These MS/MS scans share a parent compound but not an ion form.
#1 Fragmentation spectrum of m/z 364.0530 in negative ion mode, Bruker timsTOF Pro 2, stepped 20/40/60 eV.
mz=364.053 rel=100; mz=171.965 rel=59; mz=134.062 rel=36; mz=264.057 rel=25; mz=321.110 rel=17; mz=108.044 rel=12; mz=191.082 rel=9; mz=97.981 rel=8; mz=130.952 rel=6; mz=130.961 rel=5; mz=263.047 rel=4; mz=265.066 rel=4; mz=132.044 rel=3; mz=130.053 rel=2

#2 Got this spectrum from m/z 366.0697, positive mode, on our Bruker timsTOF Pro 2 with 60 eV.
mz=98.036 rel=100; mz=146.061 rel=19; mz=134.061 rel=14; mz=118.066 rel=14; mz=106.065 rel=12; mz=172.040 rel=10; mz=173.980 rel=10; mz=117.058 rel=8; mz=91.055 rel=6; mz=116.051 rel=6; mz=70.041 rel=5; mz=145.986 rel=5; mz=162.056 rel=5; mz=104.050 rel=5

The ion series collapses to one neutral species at 365.0603 from 364.0530 as [M-H]-, 365.0624 from 366.0697 as [M+H]+.
1. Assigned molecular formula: C14H15N5O3S2
2. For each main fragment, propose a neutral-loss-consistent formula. from the [M+H]+ precursor, 172.040 C10H6NO2+; 146.061 C9H8NO+; 134.061 C8H8NO+; 118.066 C8H8N+; 106.065 C7H8N+
3. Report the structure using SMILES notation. O=C(CSc1nnc(N)s1)N1CC(C(=O)NC)Oc2ccccc21
4. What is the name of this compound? 4-{2-[(5-amino-1,3,4-thiadiazol-2-yl)sulfanyl]acetyl}-N-methyl-3,4-dihydro-2H-1,4-benzoxazine-2-carboxamide
